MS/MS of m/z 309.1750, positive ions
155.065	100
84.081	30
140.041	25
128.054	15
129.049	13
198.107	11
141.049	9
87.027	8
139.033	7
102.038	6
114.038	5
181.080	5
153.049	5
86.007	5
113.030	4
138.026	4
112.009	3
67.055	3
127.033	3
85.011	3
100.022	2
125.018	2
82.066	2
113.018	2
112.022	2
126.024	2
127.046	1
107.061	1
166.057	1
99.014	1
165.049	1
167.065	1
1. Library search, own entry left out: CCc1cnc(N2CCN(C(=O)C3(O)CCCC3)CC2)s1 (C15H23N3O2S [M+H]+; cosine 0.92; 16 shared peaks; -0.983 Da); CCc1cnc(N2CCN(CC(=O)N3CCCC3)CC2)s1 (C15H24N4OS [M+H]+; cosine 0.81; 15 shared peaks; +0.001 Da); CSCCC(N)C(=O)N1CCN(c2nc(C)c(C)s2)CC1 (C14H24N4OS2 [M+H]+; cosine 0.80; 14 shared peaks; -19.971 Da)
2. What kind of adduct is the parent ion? [M+H]+
3. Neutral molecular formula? C15H24N4OS
4. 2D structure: CCc1cnc(N2CCN(C(=O)C(N)C3CCC3)CC2)s1
5. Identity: 2-amino-2-cyclobutyl-1-[4-(5-ethyl-1,3-thiazol-2-yl)piperazin-1-yl]ethan-1-one
6. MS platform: Bruker timsTOF Pro 2
7. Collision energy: 60 eV
8. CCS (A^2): 174.0
